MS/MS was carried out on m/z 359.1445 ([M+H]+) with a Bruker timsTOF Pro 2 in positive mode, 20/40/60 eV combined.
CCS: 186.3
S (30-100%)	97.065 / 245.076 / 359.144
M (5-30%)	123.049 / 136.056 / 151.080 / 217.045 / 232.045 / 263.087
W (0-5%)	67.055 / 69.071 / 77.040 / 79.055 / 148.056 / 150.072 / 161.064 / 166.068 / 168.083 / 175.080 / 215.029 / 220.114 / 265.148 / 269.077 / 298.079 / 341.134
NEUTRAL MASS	358.1363
FORMULA	C16H23FN2O4S
GROUPS	aniline nitrogen, sulfonamide, benzene ring, morpholine, aryl fluoride
SMILES	CNS(=O)(=O)c1ccc(N2CC(C)OC3(CCOCC3)C2)c(F)c1
